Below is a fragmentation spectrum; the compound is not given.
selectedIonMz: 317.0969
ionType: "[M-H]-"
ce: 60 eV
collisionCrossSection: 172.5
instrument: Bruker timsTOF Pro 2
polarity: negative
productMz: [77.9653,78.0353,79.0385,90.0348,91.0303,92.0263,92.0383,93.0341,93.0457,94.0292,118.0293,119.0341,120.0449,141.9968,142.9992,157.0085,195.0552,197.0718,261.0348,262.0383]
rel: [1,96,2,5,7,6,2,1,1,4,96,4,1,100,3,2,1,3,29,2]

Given [M-H]-, one obtains M = 317.0969 + 1.0073 = 318.1042 Da.
Of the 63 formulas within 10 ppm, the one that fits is C16H18N2O3S (+1.1 ppm, RDBE 9).
Annotated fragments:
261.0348 C12H9N2O3S-, loss of C4H8
141.9968 C5H4NO2S-, loss of C11H13NO
92.0263 C6H4O-, loss of C10H13N2O2S
78.0353 C5H4N-, loss of C11H13NO3S
Fragment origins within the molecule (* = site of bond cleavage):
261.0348 *Oc1ccc(C(*)NS(=O)(=O)c2cccnc2)cc1
141.9968 *S(=O)(=O)c1cccnc1
92.0263 *Oc1ccc(*)cc1
78.0353 *c1cccnc1
Assigned: N-[cyclopropyl(4-methoxyphenyl)methyl]pyridine-3-sulfonamide / C16H18N2O3S / COc1ccc(C(NS(=O)(=O)c2cccnc2)C2CC2)cc1
